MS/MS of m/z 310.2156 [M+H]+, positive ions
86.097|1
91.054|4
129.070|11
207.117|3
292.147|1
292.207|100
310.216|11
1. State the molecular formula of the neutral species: C21H27NO
2. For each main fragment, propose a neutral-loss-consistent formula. 292.207 C21H26N+, 129.070 C10H9+, 91.054 C7H7+
3. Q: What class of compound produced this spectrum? Benzene and substituted derivatives / Diphenylmethanes
4. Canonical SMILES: OC(CCCN1CCCCC1)(c1ccccc1)c1ccccc1
5. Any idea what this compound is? Diphenidol
6. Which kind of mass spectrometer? Orbitrap ID-X
7. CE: 20% (normalized)
